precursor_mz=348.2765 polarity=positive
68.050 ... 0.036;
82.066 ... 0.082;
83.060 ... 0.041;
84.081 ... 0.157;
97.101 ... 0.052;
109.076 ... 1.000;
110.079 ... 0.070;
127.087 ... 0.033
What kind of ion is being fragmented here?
[M+H]+
What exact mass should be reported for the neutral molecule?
347.2685
Provide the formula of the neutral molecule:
C19H33N5O
Structurally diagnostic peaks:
84.081 = tetrahydropyridinium (piperidine type)
Propose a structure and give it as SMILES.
CC1CCC(N2CCC(NC(=O)NC(C)c3cnn(C)c3)CC2)CC1
MS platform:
Bruker timsTOF Pro 2
Collision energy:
60 eV
CCS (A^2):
189.5
